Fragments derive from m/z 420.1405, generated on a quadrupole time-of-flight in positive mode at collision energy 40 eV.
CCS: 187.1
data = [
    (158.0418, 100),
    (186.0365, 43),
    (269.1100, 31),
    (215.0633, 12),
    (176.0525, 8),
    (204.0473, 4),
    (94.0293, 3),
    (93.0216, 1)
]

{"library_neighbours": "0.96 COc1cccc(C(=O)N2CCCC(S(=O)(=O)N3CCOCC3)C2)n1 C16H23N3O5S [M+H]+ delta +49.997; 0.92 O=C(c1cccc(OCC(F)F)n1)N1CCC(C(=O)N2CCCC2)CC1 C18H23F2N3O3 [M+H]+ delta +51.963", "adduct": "[M+H]+", "formula": "C17H23F2N3O5S", "smiles": "O=C(c1cccc(OCC(F)F)n1)N1CCCC(S(=O)(=O)N2CCOCC2)C1", "name": "4-({1-[6-(2,2-difluoroethoxy)pyridine-2-carbonyl]piperidin-3-yl}sulfonyl)morpholine"}
